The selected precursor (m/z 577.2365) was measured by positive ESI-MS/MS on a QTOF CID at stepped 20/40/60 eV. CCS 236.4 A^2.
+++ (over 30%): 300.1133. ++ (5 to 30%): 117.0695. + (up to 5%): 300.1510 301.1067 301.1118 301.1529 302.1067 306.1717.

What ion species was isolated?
[2M+Na]+
Neutral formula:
C14H19N3OS
Inferred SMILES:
Cc1nnc(CN(C)C(CO)Cc2ccccc2)s1
